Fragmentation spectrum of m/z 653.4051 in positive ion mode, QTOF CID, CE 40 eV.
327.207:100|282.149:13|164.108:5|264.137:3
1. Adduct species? [2M+H]+
2. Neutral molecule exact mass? 326.1994
3. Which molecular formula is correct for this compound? C20H26N2O2
4. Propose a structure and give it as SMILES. CN(C)Cc1ccc(C(=O)Nc2cc(C(C)(C)C)ccc2O)cc1
